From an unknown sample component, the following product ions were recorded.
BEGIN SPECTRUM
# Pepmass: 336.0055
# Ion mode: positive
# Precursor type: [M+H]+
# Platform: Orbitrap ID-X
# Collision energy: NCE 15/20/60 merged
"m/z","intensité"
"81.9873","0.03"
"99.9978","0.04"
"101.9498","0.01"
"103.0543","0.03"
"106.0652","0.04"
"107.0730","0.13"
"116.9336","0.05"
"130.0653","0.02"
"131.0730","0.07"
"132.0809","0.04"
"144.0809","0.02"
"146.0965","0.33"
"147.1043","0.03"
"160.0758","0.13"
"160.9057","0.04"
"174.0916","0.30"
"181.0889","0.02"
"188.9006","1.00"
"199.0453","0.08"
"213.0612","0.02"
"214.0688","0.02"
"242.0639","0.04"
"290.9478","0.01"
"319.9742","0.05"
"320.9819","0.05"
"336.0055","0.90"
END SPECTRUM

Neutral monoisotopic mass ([M+H]+): 336.0055 - 1.0073 = 334.9982 Da
Elemental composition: C15H14BrNOS, +0.8 ppm, RDBE 9.
Observed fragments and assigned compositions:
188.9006 C5H2BrOS+, loss of C10H13N
174.0916 C11H12NO+, loss of C4H3BrS
160.0758 C10H10NO+, loss of C5H5BrS
146.0965 C10H12N+, loss of C5H3BrOS
107.0730 C7H9N+, loss of C8H6BrOS
Fragment-to-structure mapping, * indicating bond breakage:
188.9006 *C(=O)c1ccc(Br)s1
174.0916 *C(=O)C=Cc1ccc(N(C)C)cc1
146.0965 *C=Cc1ccc(N(C)C)cc1
The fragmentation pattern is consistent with C(=CC(=O)c1ccc(Br)s1)c1ccc(N(C)C)cc1, formula C15H14BrNOS.
